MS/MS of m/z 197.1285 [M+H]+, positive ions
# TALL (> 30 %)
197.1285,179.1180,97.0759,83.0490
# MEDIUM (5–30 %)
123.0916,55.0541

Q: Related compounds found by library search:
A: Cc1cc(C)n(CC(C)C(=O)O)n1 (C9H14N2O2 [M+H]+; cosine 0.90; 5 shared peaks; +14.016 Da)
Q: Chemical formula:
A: C10H16N2O2
Q: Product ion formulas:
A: 179.1180 C10H15N2O+, 97.0759 C5H9N2+, 83.0490 C5H7O+
Q: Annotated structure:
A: O=C(O)C(C)C(C)n1nc(C)cc1C
Q: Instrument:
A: Orbitrap ID-X
Q: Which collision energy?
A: NCE 20%
